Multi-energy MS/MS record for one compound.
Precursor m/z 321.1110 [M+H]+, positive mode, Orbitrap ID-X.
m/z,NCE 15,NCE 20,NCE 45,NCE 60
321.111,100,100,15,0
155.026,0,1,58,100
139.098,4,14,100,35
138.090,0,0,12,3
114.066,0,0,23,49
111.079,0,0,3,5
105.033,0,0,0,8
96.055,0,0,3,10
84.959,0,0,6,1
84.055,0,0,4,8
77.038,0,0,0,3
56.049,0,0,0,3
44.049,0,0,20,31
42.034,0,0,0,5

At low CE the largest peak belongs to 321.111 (C15H18ClN4O2+); by high CE, 155.026 (C8H8ClO+) is largest.
Fragments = 155.026 C8H8ClO+; 139.098 C6H11N4+; 138.090 C6H10N4+; 96.055 C4H6N3+; 44.049 C2H6N+
Formula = C15H17ClN4O2
Name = 2-(3-CHLORO-4-METHOXYPHENYL)-1-{3-METHYL-5H,6H,7H,8H-[1,2,4]TRIAZOLO[4,3-A]PYRAZIN-7-YL}ETHAN-1-ONE
Smiles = COc1ccc(CC(=O)N2CCn3c(C)nnc3C2)cc1Cl
